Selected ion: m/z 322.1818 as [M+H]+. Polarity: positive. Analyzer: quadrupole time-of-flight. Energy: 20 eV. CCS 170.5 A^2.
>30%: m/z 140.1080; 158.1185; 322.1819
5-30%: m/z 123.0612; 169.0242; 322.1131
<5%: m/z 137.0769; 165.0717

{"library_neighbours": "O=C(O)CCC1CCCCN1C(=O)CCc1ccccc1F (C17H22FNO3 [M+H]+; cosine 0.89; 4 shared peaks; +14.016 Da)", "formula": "C18H24FNO3", "fragments": "158.1185 C8H16NO2+, 140.1080 C8H14NO+, 123.0612 C8H8F+", "groups": "carboxylic acid, amide, benzene ring, piperidine, aryl fluoride", "smiles": "CC(CC(=O)N1CCCCC1CCC(=O)O)c1cccc(F)c1", "name": "3-{1-[3-(3-fluorophenyl)butanoyl]piperidin-2-yl}propanoic acid"}
